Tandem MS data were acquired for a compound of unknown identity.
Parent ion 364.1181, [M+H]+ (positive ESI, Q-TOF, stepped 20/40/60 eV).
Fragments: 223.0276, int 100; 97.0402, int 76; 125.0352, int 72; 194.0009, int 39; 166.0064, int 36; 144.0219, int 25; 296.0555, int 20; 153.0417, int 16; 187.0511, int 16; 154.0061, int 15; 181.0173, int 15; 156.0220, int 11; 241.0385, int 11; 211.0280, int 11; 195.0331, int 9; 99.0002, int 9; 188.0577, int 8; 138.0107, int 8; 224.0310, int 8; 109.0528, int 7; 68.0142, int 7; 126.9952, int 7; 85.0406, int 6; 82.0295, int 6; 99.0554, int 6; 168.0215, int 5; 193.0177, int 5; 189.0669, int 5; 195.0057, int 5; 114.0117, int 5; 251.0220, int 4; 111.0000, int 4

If [M+H]+ is correct, the neutral compound is 364.1181 - 1.0073 = 363.1108 Da.
Elemental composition C16H18ClN5O3 (+2.8 ppm, RDBE 10), picked from 104 formulas within 10 ppm.
Fragments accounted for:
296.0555 C11H11ClN5O3+, loss of C5H8
194.0009 C9H5ClNO2+, loss of C7H14N4O
166.0064 C8H5ClNO+, loss of C8H14N4O2
156.0220 C7H7ClNO+, loss of C9H12N4O2
154.0061 C7H5ClNO+, loss of C9H14N4O2
144.0219 C6H7ClNO+, loss of C10H12N4O2
99.0002 C5H4Cl+, loss of C11H15N5O3
Substructure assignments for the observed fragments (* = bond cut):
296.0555 *Oc1ccc(Cl)cc1NC(=O)c1cn(CC(N)=O)nn1
156.0220 *COc1ccc(Cl)cc1N*
144.0219 *Nc1cc(Cl)ccc1O*
Best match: 1-(carbamoylmethyl)-N-[5-chloro-2-(cyclobutylmethoxy)phenyl]-1H-1,2,3-triazole-4-carboxamide (C16H18ClN5O3), SMILES NC(=O)Cn1cc(C(=O)Nc2cc(Cl)ccc2OCC2CCC2)nn1
